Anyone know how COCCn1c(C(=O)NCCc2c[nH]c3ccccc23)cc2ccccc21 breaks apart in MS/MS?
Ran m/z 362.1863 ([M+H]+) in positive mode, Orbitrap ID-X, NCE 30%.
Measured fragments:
202.0865 100, 144.0809 24,
170.0603 21, 187.0869 21,
176.1073 16, 174.0916 13
